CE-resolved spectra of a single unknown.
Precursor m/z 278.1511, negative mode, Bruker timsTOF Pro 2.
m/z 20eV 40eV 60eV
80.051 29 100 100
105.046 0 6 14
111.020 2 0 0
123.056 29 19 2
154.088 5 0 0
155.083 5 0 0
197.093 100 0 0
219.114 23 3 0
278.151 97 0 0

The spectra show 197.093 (C9H13N2O3-) as the strongest signal at low energy, with 80.051 (C5H6N-) taking its place at high energy.
By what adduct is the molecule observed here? [M-H]-. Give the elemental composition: C14H21N3O3. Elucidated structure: Cc1[nH]ccc1C(=O)NC(CC(N)=O)C1CCOCC1. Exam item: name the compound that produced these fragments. 3-[(2-methyl-1H-pyrrol-3-yl)formamido]-3-(oxan-4-yl)propanamide.
